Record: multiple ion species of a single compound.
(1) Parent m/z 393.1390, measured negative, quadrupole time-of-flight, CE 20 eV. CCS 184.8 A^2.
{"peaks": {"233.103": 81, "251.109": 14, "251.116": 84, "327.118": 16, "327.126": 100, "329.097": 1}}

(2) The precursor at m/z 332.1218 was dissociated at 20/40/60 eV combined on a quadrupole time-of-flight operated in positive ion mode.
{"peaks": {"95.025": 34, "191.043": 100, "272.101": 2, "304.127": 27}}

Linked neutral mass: 348.1408 from 393.1390 as [M+HCOO]-; 348.1411 from 332.1218 as [M+H-NH3]+
1. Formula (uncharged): C14H19F3N4O3
2. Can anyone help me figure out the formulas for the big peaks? from the [M+H-NH3]+ precursor, 304.127 C13H17F3N3O2+; 191.043 C7H6F3N2O+
3. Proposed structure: COCC1(C(N)=O)CCCN1C(=O)c1cnn(CCC(F)(F)F)c1
